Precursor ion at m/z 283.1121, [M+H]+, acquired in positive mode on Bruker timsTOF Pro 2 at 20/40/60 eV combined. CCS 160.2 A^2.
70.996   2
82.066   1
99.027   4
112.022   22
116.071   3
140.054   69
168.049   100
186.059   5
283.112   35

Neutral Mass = 282.1038
Formula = C13H18N2O3S
Fragments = 168.049 C8H10NOS+, 140.054 C7H10NS+, 112.022 C5H6NS+
Groups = carboxylic acid, amide, pyrrolidine, thiazole
Smiles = Cc1nc(CCCC(=O)N2CCCC2C(=O)O)cs1
Name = (2R)-1-[4-(2-methyl-1,3-thiazol-4-yl)butanoyl]pyrrolidine-2-carboxylic acid
